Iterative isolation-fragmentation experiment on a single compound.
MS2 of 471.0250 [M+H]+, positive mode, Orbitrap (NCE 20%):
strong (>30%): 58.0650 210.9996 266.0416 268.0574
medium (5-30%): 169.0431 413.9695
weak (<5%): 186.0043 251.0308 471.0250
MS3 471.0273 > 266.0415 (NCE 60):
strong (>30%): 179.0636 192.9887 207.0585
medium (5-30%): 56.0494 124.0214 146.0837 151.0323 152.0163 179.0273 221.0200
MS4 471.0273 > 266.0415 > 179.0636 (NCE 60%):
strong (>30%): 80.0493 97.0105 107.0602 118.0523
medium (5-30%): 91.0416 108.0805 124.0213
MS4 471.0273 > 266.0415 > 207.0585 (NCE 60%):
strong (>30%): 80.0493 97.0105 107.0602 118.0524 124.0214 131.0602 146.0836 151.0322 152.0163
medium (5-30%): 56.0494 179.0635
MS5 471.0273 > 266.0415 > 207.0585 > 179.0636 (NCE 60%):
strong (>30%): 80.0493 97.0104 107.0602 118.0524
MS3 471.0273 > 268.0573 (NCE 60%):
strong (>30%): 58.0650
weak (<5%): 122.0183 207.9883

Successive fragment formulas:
C16H20BrN6O2S2+ -(C5H8BrN3O)-> C11H12N3OS2+ -(C2HNOS)-> C9H11N2S+
C16H20BrN6O2S2+ -(C5H8BrN3O)-> C11H12N3OS2+ -(CHNS)-> C10H11N2OS+ -(CO)-> C9H11N2S+
C16H20BrN6O2S2+ -(C5H6BrN3O)-> C11H14N3OS2+
Q: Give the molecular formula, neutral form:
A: C16H19BrN6O2S2
Q: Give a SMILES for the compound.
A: CCN1CCc2c(sc(NC(=S)NC(=O)c3c(Br)cnn3C)c2C(N)=O)C1
